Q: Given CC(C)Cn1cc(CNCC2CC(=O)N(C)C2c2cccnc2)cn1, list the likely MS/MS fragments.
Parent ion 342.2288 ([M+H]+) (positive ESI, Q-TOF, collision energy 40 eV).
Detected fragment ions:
+++ (> 30 %)	137.1081 [C8H13N2+] / 81.0452 [C4H5N2+]
++ (5–30 %)	175.0875 [C10H11N2O+]
+ (≤ 5 %)	164.1190 [C9H14N3+] / 125.1080 [C7H13N2+]
